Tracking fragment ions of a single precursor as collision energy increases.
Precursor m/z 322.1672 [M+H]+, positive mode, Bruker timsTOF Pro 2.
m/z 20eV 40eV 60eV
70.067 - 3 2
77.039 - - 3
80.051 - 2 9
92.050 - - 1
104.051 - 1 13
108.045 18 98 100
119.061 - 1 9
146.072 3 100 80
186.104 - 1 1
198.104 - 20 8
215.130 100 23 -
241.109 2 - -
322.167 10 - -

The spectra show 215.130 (C12H15N4+) as the strongest signal at low energy, with 108.045 (C6H6NO+) taking its place at high energy.
Major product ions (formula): 215.130 C12H15N4+; 198.104 C12H12N3+; 146.072 C8H8N3+; 108.045 C6H6NO+
What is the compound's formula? C18H19N5O
Compound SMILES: Cc1[nH]ccc1C(=O)N1CCCC1c1nc(-c2ccccc2)n[nH]1
